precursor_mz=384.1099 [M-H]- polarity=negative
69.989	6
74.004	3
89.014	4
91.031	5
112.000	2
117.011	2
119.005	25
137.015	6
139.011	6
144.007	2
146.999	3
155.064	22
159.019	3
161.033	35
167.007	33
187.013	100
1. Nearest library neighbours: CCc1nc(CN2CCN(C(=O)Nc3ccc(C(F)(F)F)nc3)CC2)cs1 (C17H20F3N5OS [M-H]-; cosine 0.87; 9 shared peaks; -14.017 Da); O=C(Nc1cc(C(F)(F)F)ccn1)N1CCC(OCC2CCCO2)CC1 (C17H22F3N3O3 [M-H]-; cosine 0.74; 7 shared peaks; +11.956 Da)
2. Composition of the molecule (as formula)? C16H18F3N5OS
3. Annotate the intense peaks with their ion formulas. 187.013 C7H2F3N2O-; 167.007 C7HF2N2O-; 161.033 C6H4F3N2-; 155.064 C7H11N2S-; 139.011 C6HF2N2-; 89.014 C5HN2-; 74.004 C5N-
4. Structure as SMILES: Cc1nc(CN2CCN(C(=O)Nc3cccc(C(F)(F)F)n3)CC2)cs1
5. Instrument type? Bruker timsTOF Pro 2
6. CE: 60 eV
7. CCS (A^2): 198.1
